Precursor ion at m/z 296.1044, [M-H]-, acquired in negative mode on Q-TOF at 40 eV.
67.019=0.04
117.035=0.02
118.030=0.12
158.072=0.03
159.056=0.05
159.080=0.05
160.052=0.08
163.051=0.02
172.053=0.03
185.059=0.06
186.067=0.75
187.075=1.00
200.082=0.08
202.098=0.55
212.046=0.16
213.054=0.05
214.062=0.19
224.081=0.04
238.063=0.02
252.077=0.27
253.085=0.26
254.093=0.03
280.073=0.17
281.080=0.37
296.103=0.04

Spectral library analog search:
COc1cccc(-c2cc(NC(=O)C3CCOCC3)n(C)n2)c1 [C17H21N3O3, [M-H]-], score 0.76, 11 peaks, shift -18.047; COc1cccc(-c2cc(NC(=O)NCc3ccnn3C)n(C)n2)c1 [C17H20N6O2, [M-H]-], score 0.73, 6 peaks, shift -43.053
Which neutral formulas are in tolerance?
C16H15N3O3 (+1.1 ppm), C9H21ClN5O2P (-1.6 ppm), C10H17F2N3O5 (-6.6 ppm), C8H20ClN7OS (-7.3 ppm); 32 CHNOPSFCl formulas within 10 ppm
Proposed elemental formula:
C16H15N3O3
Parent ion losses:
CH3 (a methyl radical) to 281.080
Which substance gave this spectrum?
N-[3-(3-methoxyphenyl)-1-methyl-1H-pyrazol-5-yl]furan-3-carboxamide
SMILES:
COc1cccc(-c2cc(NC(=O)c3ccoc3)n(C)n2)c1
